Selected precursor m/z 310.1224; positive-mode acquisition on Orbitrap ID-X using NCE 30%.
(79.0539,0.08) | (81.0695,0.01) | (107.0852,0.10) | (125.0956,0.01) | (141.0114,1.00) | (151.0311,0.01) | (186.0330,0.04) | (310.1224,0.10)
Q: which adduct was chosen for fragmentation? [M+H]+
Elemental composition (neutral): C14H19N3O3S
Can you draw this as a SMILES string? Cc1ncc(NC(=O)C(=O)NC2CC3CC(CO)CC32)s1
